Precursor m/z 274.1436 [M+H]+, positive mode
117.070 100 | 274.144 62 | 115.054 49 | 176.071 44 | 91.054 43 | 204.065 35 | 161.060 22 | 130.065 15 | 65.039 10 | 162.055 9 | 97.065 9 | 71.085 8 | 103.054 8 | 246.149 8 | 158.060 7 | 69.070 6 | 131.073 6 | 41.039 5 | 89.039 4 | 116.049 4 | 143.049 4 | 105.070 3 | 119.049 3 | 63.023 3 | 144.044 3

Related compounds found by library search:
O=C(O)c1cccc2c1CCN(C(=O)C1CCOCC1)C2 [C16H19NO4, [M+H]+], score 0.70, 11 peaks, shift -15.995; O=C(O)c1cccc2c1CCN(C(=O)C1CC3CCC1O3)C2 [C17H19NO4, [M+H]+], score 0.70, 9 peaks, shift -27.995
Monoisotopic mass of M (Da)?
273.1365
Give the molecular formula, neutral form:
C16H19NO3
Any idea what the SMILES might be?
CCC1(C(=O)N2CCc3c(cccc3C(=O)O)C2)CC1
Instrument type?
Orbitrap ID-X, MSn scans merged into one pseudo-MS2
CE:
stepped or merged NCE 20/30/40/60
